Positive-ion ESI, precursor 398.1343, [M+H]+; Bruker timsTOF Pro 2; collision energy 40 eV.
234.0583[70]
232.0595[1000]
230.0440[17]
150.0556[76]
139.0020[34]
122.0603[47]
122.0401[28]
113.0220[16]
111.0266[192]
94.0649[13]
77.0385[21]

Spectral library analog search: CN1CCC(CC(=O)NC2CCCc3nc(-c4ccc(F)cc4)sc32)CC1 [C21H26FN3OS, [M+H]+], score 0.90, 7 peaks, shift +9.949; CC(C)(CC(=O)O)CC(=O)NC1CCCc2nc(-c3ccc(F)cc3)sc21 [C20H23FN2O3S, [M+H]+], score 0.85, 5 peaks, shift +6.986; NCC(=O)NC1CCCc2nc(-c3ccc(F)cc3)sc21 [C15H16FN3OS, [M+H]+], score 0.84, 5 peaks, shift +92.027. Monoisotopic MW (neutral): 397.1260. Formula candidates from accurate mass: C16H23F3NO5P (+1.1 ppm), C21H20FN3O2S (+2.5 ppm), C14H28N3O4PS2 (+2.9 ppm), C13H24FN5O4S2 (+4.2 ppm), C20H28ClNOS2 (-7.7 ppm); 148 CHNOPSFCl formulas within 10 ppm. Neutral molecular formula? C21H20FN3O2S. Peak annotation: 232.0595 C13H11FNS+; 150.0556 C8H8NO2+; 122.0603 C7H8NO+. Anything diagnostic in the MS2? 77.0385 = phenyl. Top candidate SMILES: Cc1ccn(CC(=O)NC2CCCc3nc(-c4ccc(F)cc4)sc32)c(=O)c1.
